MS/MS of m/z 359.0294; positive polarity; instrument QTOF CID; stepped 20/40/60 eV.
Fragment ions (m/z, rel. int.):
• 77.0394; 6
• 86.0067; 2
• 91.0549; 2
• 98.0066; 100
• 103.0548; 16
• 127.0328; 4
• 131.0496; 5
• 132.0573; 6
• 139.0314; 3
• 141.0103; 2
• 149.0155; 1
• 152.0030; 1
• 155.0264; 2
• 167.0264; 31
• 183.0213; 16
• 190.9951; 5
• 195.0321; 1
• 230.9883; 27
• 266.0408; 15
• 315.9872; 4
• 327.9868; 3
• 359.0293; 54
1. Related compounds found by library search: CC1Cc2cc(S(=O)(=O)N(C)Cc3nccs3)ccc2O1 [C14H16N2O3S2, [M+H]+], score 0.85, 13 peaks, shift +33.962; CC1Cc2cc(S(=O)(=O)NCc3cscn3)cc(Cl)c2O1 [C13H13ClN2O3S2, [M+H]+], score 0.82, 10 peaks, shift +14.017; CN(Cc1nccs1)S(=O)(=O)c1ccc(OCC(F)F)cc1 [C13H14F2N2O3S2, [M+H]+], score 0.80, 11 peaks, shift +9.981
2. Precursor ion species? [M+H]+
3. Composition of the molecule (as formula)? C14H15ClN2O3S2
4. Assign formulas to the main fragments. 230.9883 C9H8ClO3S+; 167.0264 C9H8ClO+; 103.0548 C8H7+; 98.0066 C4H4NS+; 77.0394 C6H5+
5. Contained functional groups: sulfonamide; benzene ring; thiazole; aryl chloride
6. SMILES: CC1Cc2cc(S(=O)(=O)N(C)Cc3nccs3)cc(Cl)c2O1
